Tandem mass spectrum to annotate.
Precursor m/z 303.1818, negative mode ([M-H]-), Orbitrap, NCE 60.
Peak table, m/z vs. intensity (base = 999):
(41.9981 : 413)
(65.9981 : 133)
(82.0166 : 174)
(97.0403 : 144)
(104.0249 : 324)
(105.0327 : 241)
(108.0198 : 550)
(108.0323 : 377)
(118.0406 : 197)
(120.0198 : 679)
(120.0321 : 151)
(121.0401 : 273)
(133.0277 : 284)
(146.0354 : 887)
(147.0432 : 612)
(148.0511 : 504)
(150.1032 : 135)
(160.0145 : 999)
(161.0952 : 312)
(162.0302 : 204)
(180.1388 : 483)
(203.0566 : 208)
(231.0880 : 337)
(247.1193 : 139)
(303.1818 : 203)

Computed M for [M-H]-: 303.1818 + 1.0073 = 304.1891
Of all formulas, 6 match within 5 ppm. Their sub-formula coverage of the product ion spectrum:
C11H25ClN8 0.0 ppm, 7%
C11H24F4N4O +1.5 ppm, 10%
C9H21FN10O +2.3 ppm, 49%
C16H24N4O2 -2.8 ppm, 100%
Preferred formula C16H24N4O2 -- -2.8 ppm, RDBE 7, strongest fragment support.
Fragment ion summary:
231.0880 C11H11N4O2-, loss of C5H12
160.0145 C7H2N3O2-, loss of C9H21N
148.0511 C7H6N3O-, loss of C9H17NO
147.0432 C7H5N3O-, loss of C9H18NO
146.0354 C7H4N3O-, loss of C9H19NO
104.0249 C5H2N3-, loss of C11H21NO2
41.9981 CNO-, loss of C15H23N3O; cyanate
The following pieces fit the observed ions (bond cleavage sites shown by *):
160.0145 *C(=O)c1c(*)nn2cc[nH]c(=O)c12
148.0511 *c1c(C)nn2cc[nH]c(=O)c12
147.0432 *c1c(C)nn2cc[nH]c(=O)c12
146.0354 *c1c(C)nn2cc[nH]c(=O)c12
Note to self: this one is CC(C)CN(CC(C)C)C(=O)c1c(C)nn2cc[nH]c(=O)c12, C16H24N4O2.
